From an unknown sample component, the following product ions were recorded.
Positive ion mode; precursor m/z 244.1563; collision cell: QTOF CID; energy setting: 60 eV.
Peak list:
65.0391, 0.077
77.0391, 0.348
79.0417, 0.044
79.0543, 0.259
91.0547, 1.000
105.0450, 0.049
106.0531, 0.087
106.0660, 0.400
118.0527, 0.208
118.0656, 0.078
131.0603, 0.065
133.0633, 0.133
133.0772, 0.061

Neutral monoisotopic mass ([M+H]+): 244.1563 - 1.0073 = 243.1490 Da
5 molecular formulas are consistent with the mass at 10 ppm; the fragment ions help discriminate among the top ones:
C10H18FN5O -2.1 ppm, 88%
C13H17N5 +2.6 ppm, 100%
C12H22ClN3 -4.9 ppm, 14%
C7H19F2N5O2 -6.8 ppm, 2%
C12H21NO4 +8.1 ppm, 14%
best_formula=C13H17N5 ppm_error=+2.6 rdbe=8
Interpreting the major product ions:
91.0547 C7H7+, loss of C6H11N5
79.0543 C6H7+, loss of C7H11N5
77.0391 C6H5+, loss of C7H13N5; phenyl
65.0391 C5H5+, loss of C8H13N5
Portions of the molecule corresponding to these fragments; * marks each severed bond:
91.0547 *c1ccc(C)cc1
79.0543 *c1ccc(*)cc1
77.0391 *c1ccc(*)cc1
The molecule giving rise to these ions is Cc1ccc(-n2nnnc2NC2CCCC2)cc1 (C13H17N5).
